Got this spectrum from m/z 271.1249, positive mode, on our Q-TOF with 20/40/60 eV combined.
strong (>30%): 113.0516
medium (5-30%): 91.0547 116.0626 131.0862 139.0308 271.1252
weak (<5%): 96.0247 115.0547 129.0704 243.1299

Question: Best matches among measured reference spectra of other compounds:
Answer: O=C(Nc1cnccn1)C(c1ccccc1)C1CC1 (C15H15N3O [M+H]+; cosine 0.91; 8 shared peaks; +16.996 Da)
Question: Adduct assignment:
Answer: [M+H]+
Question: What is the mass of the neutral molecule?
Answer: 270.1168
Question: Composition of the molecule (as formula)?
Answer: C16H15FN2O
Question: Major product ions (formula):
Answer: 139.0308 C6H4FN2O+; 129.0704 C10H9+; 116.0626 C9H8+; 115.0547 C9H7+; 113.0516 C5H6FN2+; 91.0547 C7H7+
Question: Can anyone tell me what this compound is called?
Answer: 2-cyclopropyl-N-(3-fluoropyridin-4-yl)-2-phenylacetamide
Question: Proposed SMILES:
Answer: O=C(Nc1ccncc1F)C(c1ccccc1)C1CC1
